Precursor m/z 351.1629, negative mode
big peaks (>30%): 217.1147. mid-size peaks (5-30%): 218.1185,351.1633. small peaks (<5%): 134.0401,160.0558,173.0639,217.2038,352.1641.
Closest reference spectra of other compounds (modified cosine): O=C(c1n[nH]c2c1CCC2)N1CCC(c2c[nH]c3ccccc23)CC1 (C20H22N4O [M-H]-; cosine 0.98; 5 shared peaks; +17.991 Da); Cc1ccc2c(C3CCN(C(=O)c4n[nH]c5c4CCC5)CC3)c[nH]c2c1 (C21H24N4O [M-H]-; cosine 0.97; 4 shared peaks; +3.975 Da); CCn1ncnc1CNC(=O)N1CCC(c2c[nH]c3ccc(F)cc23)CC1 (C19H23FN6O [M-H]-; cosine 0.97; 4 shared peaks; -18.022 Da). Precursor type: [M-H]-. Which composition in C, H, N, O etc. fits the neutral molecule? C20H21FN4O. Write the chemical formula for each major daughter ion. 217.1147 C13H14FN2-, 160.0558 C10H7FN-. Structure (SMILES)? O=C(c1n[nH]c2c1CCC2)N1CCC(c2c[nH]c3ccc(F)cc23)CC1. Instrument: Bruker timsTOF Pro 2. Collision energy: 40 eV. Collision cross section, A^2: 192.4.
